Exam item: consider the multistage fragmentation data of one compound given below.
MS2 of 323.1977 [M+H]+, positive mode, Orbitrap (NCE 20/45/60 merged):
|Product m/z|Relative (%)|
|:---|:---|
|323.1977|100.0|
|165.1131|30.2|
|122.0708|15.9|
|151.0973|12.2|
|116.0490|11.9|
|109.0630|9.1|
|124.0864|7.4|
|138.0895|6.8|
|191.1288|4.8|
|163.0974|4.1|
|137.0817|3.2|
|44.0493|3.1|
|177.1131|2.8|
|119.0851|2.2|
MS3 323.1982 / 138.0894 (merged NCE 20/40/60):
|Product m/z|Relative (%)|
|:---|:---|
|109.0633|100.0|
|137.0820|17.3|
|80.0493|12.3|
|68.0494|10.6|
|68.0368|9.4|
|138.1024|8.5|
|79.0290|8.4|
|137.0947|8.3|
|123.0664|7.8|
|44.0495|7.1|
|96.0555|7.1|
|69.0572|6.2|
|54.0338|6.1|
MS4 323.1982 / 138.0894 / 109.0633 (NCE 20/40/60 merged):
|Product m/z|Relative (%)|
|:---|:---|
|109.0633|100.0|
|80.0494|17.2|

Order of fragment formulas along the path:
C18H23N6+, minus C12H13N2 gives C6H10N4+, minus CH3N gives C5H7N3+
1. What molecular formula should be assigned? C18H22N6
2. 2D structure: CN(C)c1ccc(N2CCN(Cc3ccc(C#N)cc3)CC2)nn1
